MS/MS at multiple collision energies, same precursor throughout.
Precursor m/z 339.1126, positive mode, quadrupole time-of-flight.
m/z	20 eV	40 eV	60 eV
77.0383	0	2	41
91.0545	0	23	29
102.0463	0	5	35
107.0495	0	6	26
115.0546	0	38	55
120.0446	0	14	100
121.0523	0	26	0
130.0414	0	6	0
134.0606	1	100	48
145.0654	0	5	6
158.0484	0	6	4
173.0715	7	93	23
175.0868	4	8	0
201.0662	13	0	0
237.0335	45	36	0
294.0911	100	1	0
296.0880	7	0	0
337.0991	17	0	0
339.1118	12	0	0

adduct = [M+H]+
fragments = 294.0911 C13H16N3O3S+; 237.0335 C10H9N2O3S+; 173.0715 C10H9N2O+; 107.0495 C7H7O+; 91.0545 C7H7+; 77.0383 C6H5+
formula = C14H18N4O4S
smiles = COc1ccccc1-n1cc(S(=O)(=O)N(C)C(C)C(N)=O)cn1
